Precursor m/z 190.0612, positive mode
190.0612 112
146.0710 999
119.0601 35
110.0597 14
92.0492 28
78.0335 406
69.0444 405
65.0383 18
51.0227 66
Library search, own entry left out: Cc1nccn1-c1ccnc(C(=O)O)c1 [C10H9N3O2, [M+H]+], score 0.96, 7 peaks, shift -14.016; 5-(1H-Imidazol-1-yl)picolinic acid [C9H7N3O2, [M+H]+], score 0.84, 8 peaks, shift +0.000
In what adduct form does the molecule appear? [M+H]+
Which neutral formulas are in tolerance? C9H7N3O2 (+0.5 ppm), C6H11ClF3N (+3.8 ppm), C4H10F3N3S (-4.4 ppm)
From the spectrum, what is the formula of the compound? C9H7N3O2
Give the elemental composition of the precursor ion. C9H8N3O2+
In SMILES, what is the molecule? O=C(O)c1cc(-n2ccnc2)ccn1
What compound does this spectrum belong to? 4-(1H-Imidazol-1-yl)pyridine-2-carboxylic acid
Instrument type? Orbitrap ID-X
Collision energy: merged NCE 15/20/60
